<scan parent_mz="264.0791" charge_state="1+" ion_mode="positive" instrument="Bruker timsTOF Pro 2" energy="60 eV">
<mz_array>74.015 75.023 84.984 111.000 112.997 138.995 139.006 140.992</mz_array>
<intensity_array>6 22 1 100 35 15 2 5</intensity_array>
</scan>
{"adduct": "[M+H-NH3]+", "formula": "C14H17ClN2O2", "groups": "amide, benzene ring, piperidine, aryl chloride", "smiles": "c1(Cl)cccc(C(=O)N2CCCCC2CC(N)=O)c1"}
